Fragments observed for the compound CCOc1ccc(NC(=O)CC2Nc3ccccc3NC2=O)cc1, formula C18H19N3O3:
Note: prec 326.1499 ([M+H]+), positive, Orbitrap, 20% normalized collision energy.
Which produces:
189.0655/11 <C10H9N2O2+>; 180.1017/19 <C10H14NO2+>; 147.0549/100 <C8H7N2O+>; 138.0909/4 <C8H12NO+>
